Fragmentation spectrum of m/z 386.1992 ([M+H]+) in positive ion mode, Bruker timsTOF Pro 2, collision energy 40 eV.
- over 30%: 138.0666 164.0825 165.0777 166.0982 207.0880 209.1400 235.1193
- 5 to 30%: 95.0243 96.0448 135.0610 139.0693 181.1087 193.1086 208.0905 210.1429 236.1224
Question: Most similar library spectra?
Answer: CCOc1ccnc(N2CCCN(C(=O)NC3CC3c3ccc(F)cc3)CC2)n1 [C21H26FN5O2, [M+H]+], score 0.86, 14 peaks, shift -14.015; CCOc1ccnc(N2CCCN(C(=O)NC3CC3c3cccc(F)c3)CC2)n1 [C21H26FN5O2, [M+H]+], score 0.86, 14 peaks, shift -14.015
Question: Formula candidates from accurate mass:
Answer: C11H26F2N9O2P (+1.1 ppm), C20H24FN5O2 (+1.4 ppm), C19H28FNO6 (+4.8 ppm), C17H25F6N3 (-8.7 ppm); 57 CHNOPSFCl formulas within 10 ppm
Question: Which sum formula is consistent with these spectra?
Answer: C20H24FN5O2
Question: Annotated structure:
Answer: CCOc1ccnc(N2CCN(C(=O)NC3CC3c3ccc(F)cc3)CC2)n1
